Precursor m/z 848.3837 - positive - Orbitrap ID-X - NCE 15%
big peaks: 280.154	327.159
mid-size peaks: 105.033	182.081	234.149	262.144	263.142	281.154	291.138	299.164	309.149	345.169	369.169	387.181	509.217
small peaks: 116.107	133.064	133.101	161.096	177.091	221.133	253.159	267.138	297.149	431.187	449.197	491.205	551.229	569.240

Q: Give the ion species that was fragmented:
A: [M+H]+
Q: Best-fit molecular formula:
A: C46H57NO14
Q: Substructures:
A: ester; amide; ketone; alcohol; benzene ring
Q: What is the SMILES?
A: CCCCCC(=O)NC(c1ccccc1)C(O)C(=O)OC1CC2(O)C(OC(=O)c3ccccc3)C3C4(OC(C)=O)COC4CC(O)C3(C)C(=O)C(OC(C)=O)C(=C1C)C2(C)C
Q: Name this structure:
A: Taxol C
